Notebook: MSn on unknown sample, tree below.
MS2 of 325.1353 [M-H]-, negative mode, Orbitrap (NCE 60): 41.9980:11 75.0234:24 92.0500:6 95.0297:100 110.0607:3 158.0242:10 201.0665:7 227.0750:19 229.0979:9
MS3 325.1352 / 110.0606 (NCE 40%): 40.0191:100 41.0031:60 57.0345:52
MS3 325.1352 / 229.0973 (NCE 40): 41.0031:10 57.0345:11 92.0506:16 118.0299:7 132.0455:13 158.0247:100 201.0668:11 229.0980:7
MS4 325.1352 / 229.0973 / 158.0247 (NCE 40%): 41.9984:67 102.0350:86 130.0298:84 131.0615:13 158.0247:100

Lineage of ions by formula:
C19H18FN2O2-, minus C13H10FNO gives C6H8NO-
C19H18FN2O2-, minus C6H5F gives C13H13N2O2-, minus C4H9N gives C9H4NO2-
1. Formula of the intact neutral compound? C19H19FN2O2
2. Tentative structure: O=C(Nc1ccc(CC(=O)N2CCCC2)cc1)c1cccc(F)c1
